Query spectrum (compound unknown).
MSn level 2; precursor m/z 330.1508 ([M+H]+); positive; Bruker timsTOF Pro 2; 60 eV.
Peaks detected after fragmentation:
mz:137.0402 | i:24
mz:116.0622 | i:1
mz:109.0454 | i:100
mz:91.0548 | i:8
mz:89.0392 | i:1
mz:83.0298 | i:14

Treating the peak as [M+H]+ leaves a neutral of 330.1508 - 1.0073 = 329.1435 Da.
Formula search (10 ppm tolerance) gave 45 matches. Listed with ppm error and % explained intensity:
C16H21F2NO4 -1.0 ppm, 100%
C19H20FNO3 +2.4 ppm, 100%
C17H17F2N5 -5.1 ppm, 100%
C12H17F2N7O2 +7.1 ppm, 100%
C14H18F3N5O -8.6 ppm, 100%
On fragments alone C19H20FNO3 and C17H17F2N5 are a draw. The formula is C19H20FNO3 (+2.4 ppm, RDBE 10).
How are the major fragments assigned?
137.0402 C8H6FO+, loss of C11H15NO2
109.0454 C7H6F+, loss of C12H15NO3; fluorobenzyl
Assign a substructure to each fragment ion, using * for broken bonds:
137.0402 *C(=O)c1cccc(F)c1C
109.0454 *c1cccc(F)c1C
Structure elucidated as CCC(CNC(=O)c1cccc(F)c1C)(C(=O)O)c1ccccc1; its formula is C19H20FNO3.
